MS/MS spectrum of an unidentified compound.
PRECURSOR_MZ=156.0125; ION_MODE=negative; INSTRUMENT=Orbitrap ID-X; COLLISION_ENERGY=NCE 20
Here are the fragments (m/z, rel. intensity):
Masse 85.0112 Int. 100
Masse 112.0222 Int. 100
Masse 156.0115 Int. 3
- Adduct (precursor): [M-H]-
- Chemical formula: C6H7NO2S
- Resolved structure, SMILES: CCc1ncsc1C(=O)O
